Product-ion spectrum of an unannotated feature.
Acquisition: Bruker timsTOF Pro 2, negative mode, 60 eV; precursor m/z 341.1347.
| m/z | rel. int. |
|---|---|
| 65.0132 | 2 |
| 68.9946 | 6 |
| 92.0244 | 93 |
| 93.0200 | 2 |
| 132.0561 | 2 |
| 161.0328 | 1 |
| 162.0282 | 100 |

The [M-H]- assignment implies a neutral mass of 341.1347 + 1.0073 = 342.1420 Da.
Mass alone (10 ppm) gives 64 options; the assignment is C14H17F3N6O, error +1.1 ppm, RDBE 8.
Product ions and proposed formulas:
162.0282 C5H3F3N3-, loss of C9H13N3O
92.0244 C4H2N3-, loss of C10H14F3N3O
68.9946 CF3-, loss of C13H16N6O
Hit: 2-{2-[3-(methoxymethyl)-1H-1,2,4-triazol-5-yl]piperidin-1-yl}-4-(trifluoromethyl)pyrimidine, C14H17F3N6O, COCc1n[nH]c(C2CCCCN2c2nccc(C(F)(F)F)n2)n1
Remember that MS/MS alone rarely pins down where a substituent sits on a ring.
